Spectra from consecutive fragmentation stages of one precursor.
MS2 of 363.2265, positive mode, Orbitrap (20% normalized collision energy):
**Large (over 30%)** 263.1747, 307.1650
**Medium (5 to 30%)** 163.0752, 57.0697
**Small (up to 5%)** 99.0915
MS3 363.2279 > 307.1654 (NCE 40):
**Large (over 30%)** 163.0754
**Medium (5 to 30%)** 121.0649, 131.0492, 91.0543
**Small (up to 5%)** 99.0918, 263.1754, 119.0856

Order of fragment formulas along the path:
C20H31N2O4+ -(C4H8)-> C16H23N2O4+
- How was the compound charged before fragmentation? [M+H]+
- What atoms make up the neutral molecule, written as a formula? C20H30N2O4
- Resolved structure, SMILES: COC(=O)Cc1ccc(CN2CCN(C(=O)OC(C)(C)C)C(C)C2)cc1
